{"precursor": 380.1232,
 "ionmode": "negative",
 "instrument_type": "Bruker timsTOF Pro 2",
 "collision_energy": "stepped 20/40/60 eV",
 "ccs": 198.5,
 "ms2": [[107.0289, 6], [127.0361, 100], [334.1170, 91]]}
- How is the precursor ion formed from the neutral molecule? [M+HCOO]-
- Molecular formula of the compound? C17H16F3N3O
- How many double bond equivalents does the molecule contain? 10
- Tentative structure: C1C(NC(=O)Cc2ccc(F)c(F)c2)CCN1c1ncccc1F
